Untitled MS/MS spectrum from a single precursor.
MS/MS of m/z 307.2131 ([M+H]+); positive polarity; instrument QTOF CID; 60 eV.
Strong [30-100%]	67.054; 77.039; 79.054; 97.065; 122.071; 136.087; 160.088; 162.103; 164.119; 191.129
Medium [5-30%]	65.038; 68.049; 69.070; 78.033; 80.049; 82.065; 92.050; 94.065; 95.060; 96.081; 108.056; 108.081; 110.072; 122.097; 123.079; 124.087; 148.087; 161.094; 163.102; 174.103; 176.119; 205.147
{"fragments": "164.119 C9H14N3+, 162.103 C9H12N3+, 160.088 C9H10N3+, 136.087 C7H10N3+, 97.065 C6H9O+, 79.054 C6H7+, 77.039 C6H5+, 67.054 C5H7+", "formula": "C16H26N4O2", "rdbe": "6", "smiles": "OC1(CN2CCCC(c3n[nH]c(C4CC4)n3)C2)CCOCC1"}
